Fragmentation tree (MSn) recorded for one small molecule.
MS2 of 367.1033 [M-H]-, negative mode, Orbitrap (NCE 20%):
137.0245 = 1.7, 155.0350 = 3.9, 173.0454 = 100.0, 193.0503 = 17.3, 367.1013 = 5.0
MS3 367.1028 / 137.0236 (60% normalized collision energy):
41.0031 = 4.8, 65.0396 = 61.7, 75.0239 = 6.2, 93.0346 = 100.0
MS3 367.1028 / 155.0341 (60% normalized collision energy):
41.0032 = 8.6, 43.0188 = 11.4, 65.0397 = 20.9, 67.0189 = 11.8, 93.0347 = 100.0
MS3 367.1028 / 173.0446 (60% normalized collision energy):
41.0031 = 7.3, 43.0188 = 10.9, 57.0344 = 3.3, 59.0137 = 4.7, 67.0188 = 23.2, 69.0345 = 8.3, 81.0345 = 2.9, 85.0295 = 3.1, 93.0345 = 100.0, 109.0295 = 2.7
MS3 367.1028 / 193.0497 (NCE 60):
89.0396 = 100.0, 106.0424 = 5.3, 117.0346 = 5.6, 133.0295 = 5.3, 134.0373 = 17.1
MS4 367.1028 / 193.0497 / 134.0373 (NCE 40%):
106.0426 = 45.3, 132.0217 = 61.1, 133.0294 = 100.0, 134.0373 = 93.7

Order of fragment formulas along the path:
C17H19O9-, minus C10H14O6 gives C7H5O3-
C17H19O9-, minus C10H12O5 gives C7H7O4-
C17H19O9-, minus C10H10O4 gives C7H9O5-
C17H19O9-, minus C7H10O5 gives C10H9O4-, minus C2H3O2 gives C8H6O2-
- Which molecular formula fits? C17H20O9
- Class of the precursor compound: Organooxygen compounds / Alcohols and polyols
- Which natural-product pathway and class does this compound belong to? Shikimates and Phenylpropanoids; Phenylpropanoids (C6-C3); Cinnamic acids and derivatives
- SMILES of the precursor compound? OC1CC(O)(C(=O)O)CC(O)C1OC(=O)C=Cc1ccc(O)c(OC)c1
- Proper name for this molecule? 4-Feruloylquinic acid
- What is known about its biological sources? Coffea canephora, Coffea arabica
